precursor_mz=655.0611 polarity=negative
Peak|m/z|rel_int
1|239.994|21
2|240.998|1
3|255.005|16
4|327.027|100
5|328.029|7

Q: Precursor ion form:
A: [2M-H]-
Q: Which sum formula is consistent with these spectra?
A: C10H11F3N2O5S
Q: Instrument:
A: Bruker timsTOF Pro 2
Q: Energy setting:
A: 40 eV
Q: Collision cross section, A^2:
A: 223.1
